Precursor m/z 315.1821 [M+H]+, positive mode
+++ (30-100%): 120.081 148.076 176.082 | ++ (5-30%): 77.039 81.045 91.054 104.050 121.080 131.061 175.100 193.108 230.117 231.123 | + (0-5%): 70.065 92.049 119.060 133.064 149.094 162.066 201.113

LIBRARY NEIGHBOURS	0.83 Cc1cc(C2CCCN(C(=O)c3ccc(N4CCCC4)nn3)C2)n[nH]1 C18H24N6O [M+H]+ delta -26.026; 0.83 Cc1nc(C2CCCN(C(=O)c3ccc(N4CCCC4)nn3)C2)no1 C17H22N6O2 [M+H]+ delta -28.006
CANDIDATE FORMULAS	C9H24ClFN8O (+0.8 ppm), C17H22N4O2 (+1.7 ppm), C12H23ClN8 (+4.5 ppm); 28 CHNOPSFCl formulas within 10 ppm
FORMULA	C17H22N4O2
PRECURSOR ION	C17H23N4O2+
FRAGMENTS	176.082 C9H10N3O+; 148.076 C9H10NO+; 120.081 C8H10N+
DIAGNOSTIC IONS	70.065 = pyrrolinium (proline/pyrrolidine immonium)
SMILES	C#CC(NC(=O)c1ccc(N2CCCC2)nn1)C1CCOCC1
NAME	N-[1-(oxan-4-yl)prop-2-yn-1-yl]-6-(pyrrolidin-1-yl)pyridazine-3-carboxamide
INSTRUMENT	Bruker timsTOF Pro 2
COLLISION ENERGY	40 eV
CCS	187.9
